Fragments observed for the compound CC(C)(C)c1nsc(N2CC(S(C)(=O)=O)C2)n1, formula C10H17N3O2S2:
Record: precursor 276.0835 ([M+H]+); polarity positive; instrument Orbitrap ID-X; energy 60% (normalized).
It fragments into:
moderate (5-30%): m/z 59.9900, 69.0444, 84.0805, 113.0166, 116.0527, 169.0796 [C8H13N2S+], 170.0744 [C7H12N3S+]
major (>30%): m/z 57.0696 [C4H9+], 58.9947 [C2H3S+], 67.0414, 81.0444, 86.0056 [C3H4NS+]
